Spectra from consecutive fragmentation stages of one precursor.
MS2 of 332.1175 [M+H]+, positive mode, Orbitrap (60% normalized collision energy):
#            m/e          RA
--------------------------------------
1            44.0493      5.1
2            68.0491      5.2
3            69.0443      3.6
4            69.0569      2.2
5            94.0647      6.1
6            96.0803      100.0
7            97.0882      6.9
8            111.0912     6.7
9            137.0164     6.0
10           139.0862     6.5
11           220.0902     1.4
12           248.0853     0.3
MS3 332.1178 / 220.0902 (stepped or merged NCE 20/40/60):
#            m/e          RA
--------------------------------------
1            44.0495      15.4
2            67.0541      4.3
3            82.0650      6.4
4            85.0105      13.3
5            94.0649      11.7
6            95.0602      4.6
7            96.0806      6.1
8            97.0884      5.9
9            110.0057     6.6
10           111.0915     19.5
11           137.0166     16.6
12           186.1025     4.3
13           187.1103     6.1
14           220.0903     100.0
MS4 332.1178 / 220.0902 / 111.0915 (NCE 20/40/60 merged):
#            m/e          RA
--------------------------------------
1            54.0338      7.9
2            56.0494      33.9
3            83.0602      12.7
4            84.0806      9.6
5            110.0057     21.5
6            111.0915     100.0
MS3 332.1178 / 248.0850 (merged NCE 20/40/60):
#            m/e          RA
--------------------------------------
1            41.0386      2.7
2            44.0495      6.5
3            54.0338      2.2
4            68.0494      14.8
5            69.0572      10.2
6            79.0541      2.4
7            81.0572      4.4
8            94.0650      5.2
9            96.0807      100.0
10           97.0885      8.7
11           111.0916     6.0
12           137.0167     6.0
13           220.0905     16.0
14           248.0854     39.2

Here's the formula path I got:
C15H18N5O2S+, minus C4H4N2O2 gives C11H14N3S+, minus C5H3NS gives C6H11N2+
C15H18N5O2S+, minus C3H4N2O gives C12H14N3OS+
{"formula": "C15H17N5O2S", "smiles": "Cc1noc(C2CCCCN2Cc2nc(-c3cccs3)no2)n1", "name": "2-(3-METHYL-1,2,4-OXADIAZOL-5-YL)-1-{[3-(THIOPHEN-2-YL)-1,2,4-OXADIAZOL-5-YL]METHYL}PIPERIDINE"}
